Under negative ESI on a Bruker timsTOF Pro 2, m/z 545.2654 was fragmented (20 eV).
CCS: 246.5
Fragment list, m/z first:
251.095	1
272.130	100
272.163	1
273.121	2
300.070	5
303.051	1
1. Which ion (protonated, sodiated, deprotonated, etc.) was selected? [2M-H]-
2. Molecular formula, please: C16H19NO3
